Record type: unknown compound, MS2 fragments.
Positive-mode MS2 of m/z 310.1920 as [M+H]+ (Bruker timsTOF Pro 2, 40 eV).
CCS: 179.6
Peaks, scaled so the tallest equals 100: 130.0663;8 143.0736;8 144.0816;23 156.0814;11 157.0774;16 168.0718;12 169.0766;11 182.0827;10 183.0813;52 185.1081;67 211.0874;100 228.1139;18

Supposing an [M+H]+ ion, M works out to 310.1920 - 1.0073 = 309.1847 Da.
Exam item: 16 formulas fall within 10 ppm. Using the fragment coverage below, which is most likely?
C19H23N3O +2.0 ppm, 94%
C9H21F2N9O +3.3 ppm, 94%
C11H27N5O3S +4.1 ppm, 71%
Coverage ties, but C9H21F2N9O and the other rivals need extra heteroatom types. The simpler C19H23N3O is right (+2.0 ppm; RDBE 10).
Fragments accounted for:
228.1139 C13H14N3O+, loss of C6H10
211.0874 C13H11N2O+, loss of C6H13N
185.1081 C12H13N2+, loss of C7H11NO
169.0766 C11H9N2+, loss of C8H15NO
157.0774 C10H9N2+, loss of C9H15NO
With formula C19H23N3O, the structure that explains the spectrum is O=C(NC1CCCCC1)c1cnn(-c2ccccc2)c1C1CC1.
